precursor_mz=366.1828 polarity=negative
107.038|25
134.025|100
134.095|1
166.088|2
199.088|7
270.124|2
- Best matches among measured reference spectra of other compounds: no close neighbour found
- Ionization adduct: [M-H]-
- Empirical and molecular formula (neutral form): C21H25N3O3
- Canonical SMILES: CC(NC(=O)C1CCCC1)C(=O)Nc1cccc(OCc2ccccn2)c1
- MS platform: Bruker timsTOF Pro 2
- Which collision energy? 40 eV
- CCS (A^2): 202.0
